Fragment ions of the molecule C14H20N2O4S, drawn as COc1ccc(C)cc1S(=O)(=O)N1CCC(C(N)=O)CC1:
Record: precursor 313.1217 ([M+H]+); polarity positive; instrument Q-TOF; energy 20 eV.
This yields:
(126.056,5);(185.027,34);(214.054,40);(268.100,100);(270.099,7);(296.096,93);(298.094,8);(313.122,18)
